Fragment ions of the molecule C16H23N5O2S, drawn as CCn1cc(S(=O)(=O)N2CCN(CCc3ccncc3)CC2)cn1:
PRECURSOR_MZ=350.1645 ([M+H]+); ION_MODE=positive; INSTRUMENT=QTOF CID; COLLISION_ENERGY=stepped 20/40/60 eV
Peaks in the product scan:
97.077:250[C5H9N2+] 99.093:46[C5H11N2+] 109.077:156[C6H9N2+] 159.023:95 257.107:999[C10H17N4O2S+] 259.104:70
